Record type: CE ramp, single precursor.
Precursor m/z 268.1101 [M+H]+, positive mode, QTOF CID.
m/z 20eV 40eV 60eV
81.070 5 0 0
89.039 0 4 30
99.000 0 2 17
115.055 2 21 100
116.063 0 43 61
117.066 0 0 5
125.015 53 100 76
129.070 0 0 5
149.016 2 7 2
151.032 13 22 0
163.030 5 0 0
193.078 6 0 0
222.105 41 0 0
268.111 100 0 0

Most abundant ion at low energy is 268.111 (C14H19ClNO2+); at high energy it is 115.055 (C9H7+).
{"fragments": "222.105 C13H17ClN+, 151.032 C9H8Cl+, 125.015 C7H6Cl+, 116.063 C9H8+, 115.055 C9H7+, 89.039 C7H5+", "formula": "C14H18ClNO2", "smiles": "O=C(O)CN1CCCCCC1c1ccc(Cl)cc1"}
